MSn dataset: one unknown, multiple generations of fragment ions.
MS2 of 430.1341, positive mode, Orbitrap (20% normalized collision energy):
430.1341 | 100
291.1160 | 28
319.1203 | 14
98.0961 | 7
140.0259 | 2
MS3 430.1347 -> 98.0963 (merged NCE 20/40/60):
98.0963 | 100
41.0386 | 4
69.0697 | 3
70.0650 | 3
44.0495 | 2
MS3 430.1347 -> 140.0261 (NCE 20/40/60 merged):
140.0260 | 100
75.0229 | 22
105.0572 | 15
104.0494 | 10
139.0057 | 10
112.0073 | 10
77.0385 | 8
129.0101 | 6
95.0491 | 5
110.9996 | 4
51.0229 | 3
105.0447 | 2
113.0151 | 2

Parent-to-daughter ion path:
C22H25ClN3O2S+ -(C16H13ClN2O2S)-> C6H12N+
C22H25ClN3O2S+ -(C15H18N2O2S)-> C7H7ClN+
{"adduct": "[M+H]+", "formula": "C22H24ClN3O2S", "smiles": "c1cccc(SCC2CCN(C(=O)C3CC(=O)N(c4ccc(Cl)cc4)C3)CC2)n1"}
